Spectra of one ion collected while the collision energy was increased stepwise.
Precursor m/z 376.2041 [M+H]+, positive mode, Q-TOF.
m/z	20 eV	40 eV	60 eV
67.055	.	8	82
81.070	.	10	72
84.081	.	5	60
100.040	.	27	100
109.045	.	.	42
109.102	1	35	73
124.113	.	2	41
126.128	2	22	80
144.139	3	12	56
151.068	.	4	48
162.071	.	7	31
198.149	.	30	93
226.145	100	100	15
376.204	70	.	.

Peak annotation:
198.149 C11H20NO2+; 151.068 C8H8FN2+; 144.139 C8H18NO+; 126.128 C8H16N+; 124.113 C8H14N+; 109.102 C8H13+; 109.045 C7H6F+; 84.081 C5H10N+
Determine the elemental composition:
C20H26FN3O3
Molecular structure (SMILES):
CCC1(CO)CCN(C(=O)CCc2nc(-c3ccc(F)c(C)c3)no2)CC1
